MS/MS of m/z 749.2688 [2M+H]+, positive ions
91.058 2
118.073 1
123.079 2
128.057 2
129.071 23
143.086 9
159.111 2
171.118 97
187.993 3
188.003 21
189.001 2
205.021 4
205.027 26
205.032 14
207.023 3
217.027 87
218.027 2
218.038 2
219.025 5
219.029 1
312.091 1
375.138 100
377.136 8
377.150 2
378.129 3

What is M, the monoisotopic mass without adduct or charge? 374.1300
Which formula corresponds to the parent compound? C19H22N2O4S
What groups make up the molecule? amide, sulfonamide, benzene ring, furan
Report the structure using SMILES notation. CNS(=O)(=O)c1ccc(C(=O)N2CC3CCCCC32c2ccccc2)o1
MS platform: Bruker timsTOF Pro 2
Collision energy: 40 eV
Collision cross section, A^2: 261.2
